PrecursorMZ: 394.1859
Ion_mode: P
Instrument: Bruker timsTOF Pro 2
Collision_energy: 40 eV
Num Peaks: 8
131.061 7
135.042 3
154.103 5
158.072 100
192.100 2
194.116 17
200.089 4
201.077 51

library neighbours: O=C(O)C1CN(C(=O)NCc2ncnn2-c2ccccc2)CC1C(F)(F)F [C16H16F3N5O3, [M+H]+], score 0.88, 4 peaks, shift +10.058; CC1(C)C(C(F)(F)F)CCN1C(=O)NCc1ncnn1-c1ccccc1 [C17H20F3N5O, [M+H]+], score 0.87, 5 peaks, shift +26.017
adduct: [M+H]+
neutral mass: 393.1776
candidate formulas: C20H27NO7 (-0.3 ppm), C19H22F3N5O (+2.5 ppm), C17H24FN7OS (+10.0 ppm); 83 CHNOPSFCl formulas within 10 ppm
formula: C19H22F3N5O
smiles: O=C(NCc1ncnn1-c1ccccc1)N1CCC(C(F)(F)F)C2(CCC2)C1
